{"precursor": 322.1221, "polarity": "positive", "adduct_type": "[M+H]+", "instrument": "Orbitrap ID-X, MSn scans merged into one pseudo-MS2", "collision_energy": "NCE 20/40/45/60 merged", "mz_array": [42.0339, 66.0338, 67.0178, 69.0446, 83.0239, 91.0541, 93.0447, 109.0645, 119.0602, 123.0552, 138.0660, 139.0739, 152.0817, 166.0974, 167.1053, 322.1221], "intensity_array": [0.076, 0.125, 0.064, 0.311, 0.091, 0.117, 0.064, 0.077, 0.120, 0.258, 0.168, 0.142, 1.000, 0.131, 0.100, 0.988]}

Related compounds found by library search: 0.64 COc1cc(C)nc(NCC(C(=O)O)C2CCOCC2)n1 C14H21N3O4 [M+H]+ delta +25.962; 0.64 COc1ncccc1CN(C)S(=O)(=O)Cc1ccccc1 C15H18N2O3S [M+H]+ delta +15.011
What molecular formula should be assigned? C15H19N3O3S
Annotate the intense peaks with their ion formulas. 152.0817 C7H10N3O+; 138.0660 C6H8N3O+; 123.0552 C6H7N2O+
Propose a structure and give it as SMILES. CCN(c1nc(C)cc(OC)n1)S(=O)(=O)c1ccc(C)cc1
